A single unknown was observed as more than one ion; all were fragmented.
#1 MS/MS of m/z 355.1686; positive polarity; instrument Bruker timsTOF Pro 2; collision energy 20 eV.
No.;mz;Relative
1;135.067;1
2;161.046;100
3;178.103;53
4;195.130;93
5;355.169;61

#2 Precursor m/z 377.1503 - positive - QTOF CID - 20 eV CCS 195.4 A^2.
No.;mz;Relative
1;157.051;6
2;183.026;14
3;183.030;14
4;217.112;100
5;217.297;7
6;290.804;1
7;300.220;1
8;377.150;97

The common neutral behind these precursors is 354.1613 from 355.1686 as [M+H]+; 354.1611 from 377.1503 as [M+Na]+.
FORMULA: C18H19FN6O
FRAGMENTS: from the [M+H]+ precursor, 195.130 C11H16FN2+, 178.103 C11H13FN+, 161.046 C7H5N4O+
SMILES: O=C(Nc1nc2ccccn2n1)NC1CCCN(c2ccccc2F)C1
